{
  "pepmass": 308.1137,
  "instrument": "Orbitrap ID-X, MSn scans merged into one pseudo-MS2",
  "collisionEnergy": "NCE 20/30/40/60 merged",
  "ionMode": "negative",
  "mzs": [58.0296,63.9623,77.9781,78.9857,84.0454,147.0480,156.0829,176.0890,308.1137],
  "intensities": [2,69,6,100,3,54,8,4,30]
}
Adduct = [M-H]-
Neutral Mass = 309.1210
Candidate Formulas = C13H21F2NO3S (-0.1 ppm), C9H20FN7S2 (+1.3 ppm), C9H20N5O5P (+2.5 ppm), C16H23NOS2 (-3.7 ppm); 14 CHNOPSFCl formulas within 5 ppm
Formula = C13H21F2NO3S
Smiles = C(=O)(CS(=O)(=O)C1CCCC1)NC1CCC(F)(F)CC1
